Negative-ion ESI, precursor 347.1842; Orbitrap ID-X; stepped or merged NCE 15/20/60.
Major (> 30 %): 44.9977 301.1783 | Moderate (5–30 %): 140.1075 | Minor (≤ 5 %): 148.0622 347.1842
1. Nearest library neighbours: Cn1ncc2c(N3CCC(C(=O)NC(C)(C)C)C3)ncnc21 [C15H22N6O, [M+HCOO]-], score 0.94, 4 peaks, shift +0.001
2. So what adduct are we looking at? [M+HCOO]-
3. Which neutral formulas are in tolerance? C15H22N6O (+1.6 ppm), C14H27ClN4O (-4.4 ppm), C20H24F2 (+4.6 ppm); 9 CHNOPSFCl formulas within 5 ppm
4. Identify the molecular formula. C15H22N6O
5. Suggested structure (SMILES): Cc1cc(N2CCC(C(=O)NC(C)(C)C)C2)n2ncnc2n1
